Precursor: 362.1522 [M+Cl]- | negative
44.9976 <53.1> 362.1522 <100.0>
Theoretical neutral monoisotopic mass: 327.1834. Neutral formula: C20H25NO3. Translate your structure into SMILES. COc1cccc(CC(=O)NCC(C)(O)CCc2ccccc2)c1. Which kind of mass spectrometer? Orbitrap ID-X. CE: NCE 15/20/60 merged.
